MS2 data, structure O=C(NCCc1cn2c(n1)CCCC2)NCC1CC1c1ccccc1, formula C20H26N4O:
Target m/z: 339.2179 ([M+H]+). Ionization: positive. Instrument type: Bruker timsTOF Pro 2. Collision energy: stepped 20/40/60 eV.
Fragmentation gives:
192.1139 999 C10H14N3O+
149.1084 456 C9H13N2+
166.1347 227 C9H16N3+
339.2182 126 C20H27N4O+
136.1006 110 C8H12N2+
107.0612 82 C6H7N2+
137.1075 58 C8H13N2+
108.0691 55 C6H8N2+
CCS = 180.7
